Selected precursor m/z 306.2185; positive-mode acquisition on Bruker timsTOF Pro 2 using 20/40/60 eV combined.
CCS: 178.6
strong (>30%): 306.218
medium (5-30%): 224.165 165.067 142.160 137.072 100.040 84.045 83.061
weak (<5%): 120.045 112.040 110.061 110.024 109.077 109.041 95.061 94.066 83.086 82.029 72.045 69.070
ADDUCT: [M+H]+
FORMULA: C17H27N3O2
SMILES: CC(C)CC1CCCCN1C(=O)CCc1nc(C2CC2)no1
